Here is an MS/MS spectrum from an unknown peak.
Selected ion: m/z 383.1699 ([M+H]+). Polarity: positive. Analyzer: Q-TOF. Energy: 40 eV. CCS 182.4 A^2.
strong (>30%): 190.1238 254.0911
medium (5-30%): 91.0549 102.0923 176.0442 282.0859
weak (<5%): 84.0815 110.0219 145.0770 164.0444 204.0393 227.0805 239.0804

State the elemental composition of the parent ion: C18H22F3N4O2+
How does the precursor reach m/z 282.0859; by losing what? C5H11NO
Molecular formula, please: C18H21F3N4O2
Note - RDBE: 9
Which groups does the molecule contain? amide; alcohol; tertiary amine; benzene ring; piperidine; pyrazole; trifluoromethyl
Give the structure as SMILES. C1CN(C(C(=O)Nc2cnn(CC(F)(F)F)c2)c2ccccc2)CCC1O
Compound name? 2-(4-hydroxypiperidin-1-yl)-2-phenyl-N-[1-(2,2,2-trifluoroethyl)-1H-pyrazol-4-yl]acetamide
